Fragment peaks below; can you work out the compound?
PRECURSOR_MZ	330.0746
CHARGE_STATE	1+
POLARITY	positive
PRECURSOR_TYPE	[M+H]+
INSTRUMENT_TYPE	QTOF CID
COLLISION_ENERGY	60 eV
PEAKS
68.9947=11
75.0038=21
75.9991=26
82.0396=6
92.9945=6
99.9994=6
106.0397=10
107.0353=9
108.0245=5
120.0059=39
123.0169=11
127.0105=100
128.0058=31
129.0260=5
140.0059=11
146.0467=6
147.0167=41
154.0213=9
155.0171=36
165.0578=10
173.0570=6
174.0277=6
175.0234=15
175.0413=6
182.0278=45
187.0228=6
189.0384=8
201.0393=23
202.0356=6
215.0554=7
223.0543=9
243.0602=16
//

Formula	C11H10F3N7S
Smiles	CCn1c(C)nnc1Sc1cc(C(F)(F)F)nc2ncnn12
